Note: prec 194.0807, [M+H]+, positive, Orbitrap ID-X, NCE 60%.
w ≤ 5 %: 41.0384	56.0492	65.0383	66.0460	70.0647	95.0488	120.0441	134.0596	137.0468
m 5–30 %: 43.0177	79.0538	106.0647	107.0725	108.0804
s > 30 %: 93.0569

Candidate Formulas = C8H13F2NS (-1.3 ppm), C5H12ClN5O (+2.0 ppm), C10H11NO3 (-2.4 ppm)
Formula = C10H11NO3
Fragments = 108.0804 C7H10N+; 107.0725 C7H9N+; 106.0647 C7H8N+; 93.0569 C6H7N+; 43.0177 C2H3O+
Smiles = O=C(O)c1ccc(N(C)C(C)=O)cc1
